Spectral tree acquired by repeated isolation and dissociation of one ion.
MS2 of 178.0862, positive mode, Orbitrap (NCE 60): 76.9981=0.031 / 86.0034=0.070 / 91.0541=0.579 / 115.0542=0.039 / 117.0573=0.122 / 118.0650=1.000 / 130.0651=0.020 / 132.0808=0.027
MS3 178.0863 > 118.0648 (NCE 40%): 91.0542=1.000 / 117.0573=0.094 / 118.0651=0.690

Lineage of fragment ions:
C10H12NO2+ -(C2H4O2)-> C8H8N+
- Precursor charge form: [M+H]+
- What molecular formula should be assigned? C10H11NO2
- What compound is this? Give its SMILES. C1(CC(=O)O)CNc2ccccc21
